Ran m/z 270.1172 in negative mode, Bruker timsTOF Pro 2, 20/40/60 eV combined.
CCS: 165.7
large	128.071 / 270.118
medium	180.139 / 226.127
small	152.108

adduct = [M-H]-
formula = C13H21NO3S
groups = carboxylic acid, amide, thioether, piperidine
smiles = C(=O)(CC1CCSCC1)N1CCCCC1C(=O)O
